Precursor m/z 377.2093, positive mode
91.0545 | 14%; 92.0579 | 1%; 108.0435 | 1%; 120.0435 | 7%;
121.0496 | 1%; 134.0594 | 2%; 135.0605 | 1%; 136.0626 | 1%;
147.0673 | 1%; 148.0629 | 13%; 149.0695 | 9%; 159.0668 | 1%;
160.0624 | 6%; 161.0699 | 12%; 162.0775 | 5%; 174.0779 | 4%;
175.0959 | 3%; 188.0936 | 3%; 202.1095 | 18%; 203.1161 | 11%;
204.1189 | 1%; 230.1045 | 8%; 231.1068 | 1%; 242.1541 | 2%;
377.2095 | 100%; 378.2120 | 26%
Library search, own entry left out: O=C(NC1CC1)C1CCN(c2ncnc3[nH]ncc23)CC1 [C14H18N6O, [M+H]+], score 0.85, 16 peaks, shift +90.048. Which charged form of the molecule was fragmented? [M+H]+. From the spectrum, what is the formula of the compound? C21H24N6O. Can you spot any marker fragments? 91.0545 = benzyl/tropylium. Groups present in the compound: amide; benzene ring; piperidine; pyrazole; pyrimidine. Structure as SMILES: N1(c2ncnc3[nH]ncc23)CCC(C(=O)N(Cc2ccccc2)C2CC2)CC1. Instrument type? Bruker timsTOF Pro 2. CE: 20/40/60 eV combined. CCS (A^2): 188.1.
